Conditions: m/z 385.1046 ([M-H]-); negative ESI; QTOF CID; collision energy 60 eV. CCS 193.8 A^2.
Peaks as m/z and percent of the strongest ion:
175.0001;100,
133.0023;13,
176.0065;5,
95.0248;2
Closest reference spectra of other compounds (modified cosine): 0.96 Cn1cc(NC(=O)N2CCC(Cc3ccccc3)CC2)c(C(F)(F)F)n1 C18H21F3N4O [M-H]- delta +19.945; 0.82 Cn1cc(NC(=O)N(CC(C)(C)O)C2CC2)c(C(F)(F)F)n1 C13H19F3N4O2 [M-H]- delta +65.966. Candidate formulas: C17H18ClF3N4O (-0.6 ppm), C23H15F5 (+6.4 ppm), C12H23FN4O5S2 (+6.4 ppm), C12H25Cl2N6O2P (-9.0 ppm); 159 CHNOPSFCl formulas within 10 ppm. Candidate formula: C17H18ClF3N4O. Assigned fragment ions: 133.0023 C4F3N2-. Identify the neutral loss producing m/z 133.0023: C13H17ClN2O. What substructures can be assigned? urea; benzene ring; piperidine; pyrazole; trifluoromethyl; aryl chloride. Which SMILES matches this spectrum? Cn1cc(NC(=O)N2CCC(c3cccc(Cl)c3)CC2)c(C(F)(F)F)n1. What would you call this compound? 4-(3-chlorophenyl)-N-[1-methyl-3-(trifluoromethyl)-1H-pyrazol-4-yl]piperidine-1-carboxamide.
